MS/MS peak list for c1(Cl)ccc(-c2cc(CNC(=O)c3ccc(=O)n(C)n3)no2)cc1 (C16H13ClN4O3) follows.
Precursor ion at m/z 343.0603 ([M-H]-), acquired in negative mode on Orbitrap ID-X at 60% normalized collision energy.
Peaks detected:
abundant (>30%): [178.005, 135.995, 65.998]
less abundant (5-30%): [41.003]
low abundance (<5%): [179.985]
